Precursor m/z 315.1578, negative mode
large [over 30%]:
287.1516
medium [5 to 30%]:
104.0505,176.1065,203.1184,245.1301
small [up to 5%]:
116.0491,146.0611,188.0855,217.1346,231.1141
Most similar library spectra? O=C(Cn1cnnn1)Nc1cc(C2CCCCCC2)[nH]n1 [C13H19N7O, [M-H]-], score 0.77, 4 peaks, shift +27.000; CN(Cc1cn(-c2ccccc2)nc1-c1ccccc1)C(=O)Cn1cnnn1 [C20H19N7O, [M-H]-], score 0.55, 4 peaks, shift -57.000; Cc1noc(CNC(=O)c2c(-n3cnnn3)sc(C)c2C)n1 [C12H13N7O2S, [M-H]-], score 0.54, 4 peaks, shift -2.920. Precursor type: [M-H]-. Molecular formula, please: C15H20N6O2. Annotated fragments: 245.1301 C14H17N2O2-, 203.1184 C12H15N2O-, 176.1065 C11H14NO-, 146.0611 C9H8NO-, 104.0505 C7H6N-. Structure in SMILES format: CCC(C)NC(=O)c1ccc(CNC(=O)Cn2cnnn2)cc1. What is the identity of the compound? N-(butan-2-yl)-4-{[2-(1H-1,2,3,4-tetrazol-1-yl)acetamido]methyl}benzamide. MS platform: Bruker timsTOF Pro 2. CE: 20/40/60 eV combined. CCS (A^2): 188.7.
